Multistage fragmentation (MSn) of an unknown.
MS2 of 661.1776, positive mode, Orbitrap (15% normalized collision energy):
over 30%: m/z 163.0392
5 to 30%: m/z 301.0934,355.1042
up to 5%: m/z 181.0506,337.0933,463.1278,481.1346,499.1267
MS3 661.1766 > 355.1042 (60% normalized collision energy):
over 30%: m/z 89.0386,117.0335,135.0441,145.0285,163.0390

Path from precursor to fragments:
C31H33O16+ -(C15H14O7)-> C16H19O9+
Selected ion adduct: [M+H]+
Which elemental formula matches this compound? C31H32O16
Compound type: Pentacarboxylic acids and derivatives
Proposed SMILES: CC(O)(CC(=O)O)CC(=O)OC1C(OC(=O)C=Cc2ccc(O)c(O)c2)CC(O)(C(=O)O)CC1OC(=O)C=Cc1ccc(O)c(O)c1
Name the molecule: 4-O-(4-Carboxy-3-hydroxy-3-methylbutanoyl)-3,5-di-O-caffeoylquinic acid
